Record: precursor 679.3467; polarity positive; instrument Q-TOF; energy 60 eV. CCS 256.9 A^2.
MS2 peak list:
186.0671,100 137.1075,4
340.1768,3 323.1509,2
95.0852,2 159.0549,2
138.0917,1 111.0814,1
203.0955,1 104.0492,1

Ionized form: [2M+H]+. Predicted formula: C18H21N5O2. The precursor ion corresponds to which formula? C36H43N10O4+. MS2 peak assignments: 340.1768 C18H22N5O2+, 186.0671 C10H8N3O+, 137.1075 C8H13N2+. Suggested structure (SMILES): Cc1cc(-n2cncn2)ccc1C(=O)NC1CCC(=O)NC1C1CC1. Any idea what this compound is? N-[(2S,3R)-2-cyclopropyl-6-oxopiperidin-3-yl]-2-methyl-4-(1H-1,2,4-triazol-1-yl)benzamide.
